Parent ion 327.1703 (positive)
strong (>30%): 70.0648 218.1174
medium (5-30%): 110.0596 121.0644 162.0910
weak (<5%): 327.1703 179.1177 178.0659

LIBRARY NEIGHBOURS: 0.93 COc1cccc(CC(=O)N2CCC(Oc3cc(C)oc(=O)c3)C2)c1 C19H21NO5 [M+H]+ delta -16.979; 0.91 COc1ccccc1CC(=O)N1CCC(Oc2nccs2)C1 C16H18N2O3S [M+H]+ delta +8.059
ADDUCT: [M+H]+
NEUTRAL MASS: 326.1630
FORMULA: C19H22N2O3
DIAGNOSTIC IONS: 121.0644 = methoxybenzyl; 70.0648 = pyrrolinium (proline/pyrrolidine immonium)
SMILES: C1C(Oc2ccc(C)cn2)CCN1C(=O)Cc1ccc(OC)cc1
INSTRUMENT: Orbitrap ID-X
COLLISION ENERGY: 30% (normalized)
